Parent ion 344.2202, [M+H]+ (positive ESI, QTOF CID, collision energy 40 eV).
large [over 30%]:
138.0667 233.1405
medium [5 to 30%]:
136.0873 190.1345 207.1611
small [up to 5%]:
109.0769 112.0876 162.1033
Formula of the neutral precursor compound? C17H25N7O
Exam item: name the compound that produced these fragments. 3-(1,3-dimethyl-1H-pyrazol-5-yl)-1-[1-(2,6-dimethylpyrimidin-4-yl)piperidin-4-yl]urea
Please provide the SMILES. Cc1cc(N2CCC(NC(=O)Nc3cc(C)nn3C)CC2)nc(C)n1
